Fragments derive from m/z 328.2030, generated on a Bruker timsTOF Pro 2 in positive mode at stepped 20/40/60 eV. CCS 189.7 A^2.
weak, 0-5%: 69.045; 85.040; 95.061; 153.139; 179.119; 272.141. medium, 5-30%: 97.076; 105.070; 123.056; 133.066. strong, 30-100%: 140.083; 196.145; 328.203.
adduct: [M+H]+
formula: C19H25N3O2
rdbe: 9
groups: amide, benzene ring, pyrazole
smiles: CCc1c(C(=O)NC2COc3ccc(C)cc32)cnn1CC(C)C
